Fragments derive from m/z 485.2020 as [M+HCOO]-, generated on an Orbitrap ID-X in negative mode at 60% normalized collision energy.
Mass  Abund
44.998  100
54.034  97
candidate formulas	C28H34Cl2 (+0.1 ppm), C21H27F3N4O3 (+0.6 ppm), C13H31F3N6O5S (+2.1 ppm), C26H33ClN2S (-3.4 ppm); 74 CHNOPSFCl formulas within 5 ppm
formula	C21H27F3N4O3
precursor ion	C22H28F3N4O5-
smiles	COc1ccc(OC)c(-c2cc(C(=O)NCC3CCN(CC(F)(F)F)CC3)n(C)n2)c1
